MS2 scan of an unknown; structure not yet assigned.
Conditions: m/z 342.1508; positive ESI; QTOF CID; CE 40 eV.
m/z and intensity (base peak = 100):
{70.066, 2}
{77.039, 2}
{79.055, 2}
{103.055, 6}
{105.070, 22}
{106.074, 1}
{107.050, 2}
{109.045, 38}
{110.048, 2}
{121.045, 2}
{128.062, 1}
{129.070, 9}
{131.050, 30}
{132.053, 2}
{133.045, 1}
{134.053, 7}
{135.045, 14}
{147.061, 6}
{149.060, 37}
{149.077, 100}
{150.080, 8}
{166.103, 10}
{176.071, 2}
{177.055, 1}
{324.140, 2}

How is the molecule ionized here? [M+H]+. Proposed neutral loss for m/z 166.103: C10H8O3. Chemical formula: C20H20FNO3. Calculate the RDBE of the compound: 11. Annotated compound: 4-{3-[2-(3-fluorophenyl)pyrrolidin-1-yl]-3-oxopropyl}benzoic acid. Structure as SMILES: O=C(O)c1ccc(CCC(=O)N2CCCC2c2cccc(F)c2)cc1.
